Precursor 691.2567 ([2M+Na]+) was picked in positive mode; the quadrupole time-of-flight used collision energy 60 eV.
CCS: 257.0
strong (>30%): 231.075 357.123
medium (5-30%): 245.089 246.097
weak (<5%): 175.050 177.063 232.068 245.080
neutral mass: 334.1329
formula: C17H19FN2O4
fragments: 177.063 C7H10N2NaO2+
rdbe: 9
smiles: CCC(Oc1ccccc1F)C(=O)N1CC(c2cc(CO)on2)C1
